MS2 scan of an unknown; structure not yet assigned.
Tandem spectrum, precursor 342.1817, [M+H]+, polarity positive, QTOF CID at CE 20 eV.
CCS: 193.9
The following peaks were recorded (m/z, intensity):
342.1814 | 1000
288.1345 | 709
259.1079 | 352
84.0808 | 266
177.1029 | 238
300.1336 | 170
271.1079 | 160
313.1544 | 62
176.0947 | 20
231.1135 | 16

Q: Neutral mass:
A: 341.1739
Q: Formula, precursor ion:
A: C19H24N3O3+
Q: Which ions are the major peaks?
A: 300.1336 C16H18N3O3+; 288.1345 C15H18N3O3+; 259.1079 C14H15N2O3+; 177.1029 C10H13N2O+; 84.0808 C5H10N+
Q: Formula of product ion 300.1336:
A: C16H18N3O3+
Q: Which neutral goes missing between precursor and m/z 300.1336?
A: C3H6
Q: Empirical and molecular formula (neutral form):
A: C19H23N3O3
Q: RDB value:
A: 10
Q: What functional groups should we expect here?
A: amide, lactam, benzene ring
Q: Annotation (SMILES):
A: CN1C(=O)CCc2cc(NC(=O)C3CC(=O)N(CC4CC4)C3)ccc21
Q: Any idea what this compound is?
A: 1-(cyclopropylmethyl)-N-(1-methyl-2-oxo-1,2,3,4-tetrahydroquinolin-6-yl)-5-oxopyrrolidine-3-carboxamide
